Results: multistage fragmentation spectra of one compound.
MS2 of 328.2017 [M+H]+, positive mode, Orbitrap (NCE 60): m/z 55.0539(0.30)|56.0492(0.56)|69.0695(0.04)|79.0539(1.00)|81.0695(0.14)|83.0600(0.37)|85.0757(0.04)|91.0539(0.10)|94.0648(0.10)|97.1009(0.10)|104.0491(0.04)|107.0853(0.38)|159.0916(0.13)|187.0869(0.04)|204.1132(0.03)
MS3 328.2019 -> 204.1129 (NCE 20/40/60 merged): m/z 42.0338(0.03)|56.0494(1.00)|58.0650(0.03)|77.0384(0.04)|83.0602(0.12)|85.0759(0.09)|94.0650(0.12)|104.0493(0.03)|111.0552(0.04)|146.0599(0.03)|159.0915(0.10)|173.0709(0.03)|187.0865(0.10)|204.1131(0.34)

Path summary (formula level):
C19H26N3O2+ -(C8H12O)-> C11H14N3O+
1. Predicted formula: C19H25N3O2
2. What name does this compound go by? 3-cyclopentyl-N-(1,5-dimethyl-3-oxo-2-phenyl-2,3-dihydro-1H-pyrazol-4-yl)propanamide
3. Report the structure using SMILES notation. Cc1c(NC(=O)CCC2CCCC2)c(=O)n(-c2ccccc2)n1C
